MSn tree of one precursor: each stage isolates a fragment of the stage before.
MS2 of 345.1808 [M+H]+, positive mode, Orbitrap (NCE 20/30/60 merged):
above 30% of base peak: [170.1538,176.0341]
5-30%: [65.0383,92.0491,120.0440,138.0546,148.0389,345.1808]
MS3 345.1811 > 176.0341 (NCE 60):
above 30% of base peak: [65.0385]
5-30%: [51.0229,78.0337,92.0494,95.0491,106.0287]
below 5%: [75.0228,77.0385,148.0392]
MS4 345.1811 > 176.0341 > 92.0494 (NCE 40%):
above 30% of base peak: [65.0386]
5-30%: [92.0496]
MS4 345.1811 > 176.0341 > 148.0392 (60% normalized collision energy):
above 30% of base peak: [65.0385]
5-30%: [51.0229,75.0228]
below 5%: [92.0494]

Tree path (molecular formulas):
C19H25N2O4+ -(C10H19NO)-> C9H6NO3+ -(C3O3)-> C6H6N+
C19H25N2O4+ -(C10H19NO)-> C9H6NO3+ -(CO)-> C8H6NO2+
What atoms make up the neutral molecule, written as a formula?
C19H24N2O4
In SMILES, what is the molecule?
O=C1COc2cccc(C(=O)N3CCCC(C4CCOCC4)C3)c2N1
